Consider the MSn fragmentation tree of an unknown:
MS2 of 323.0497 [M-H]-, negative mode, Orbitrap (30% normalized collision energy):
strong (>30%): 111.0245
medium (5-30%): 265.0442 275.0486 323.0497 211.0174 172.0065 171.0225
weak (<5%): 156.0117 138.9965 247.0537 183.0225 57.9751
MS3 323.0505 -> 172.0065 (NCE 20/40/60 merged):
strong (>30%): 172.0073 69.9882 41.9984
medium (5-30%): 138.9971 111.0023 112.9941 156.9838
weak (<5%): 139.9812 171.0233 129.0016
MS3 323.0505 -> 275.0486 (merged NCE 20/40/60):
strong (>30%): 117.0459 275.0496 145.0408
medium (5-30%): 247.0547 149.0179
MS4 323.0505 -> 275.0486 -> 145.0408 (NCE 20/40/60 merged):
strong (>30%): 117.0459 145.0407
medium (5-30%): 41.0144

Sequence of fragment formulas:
C14H12FN2O4S- -(CHFO)-> C13H11N2O3S-
{"formula": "C14H13FN2O4S", "smiles": "COC(=O)c1sc(NC(=O)COc2ccccc2F)nc1C", "name": "methyl 2-{[(2-fluorophenoxy)acetyl]amino}-4-methyl-1,3-thiazole-5-carboxylate"}
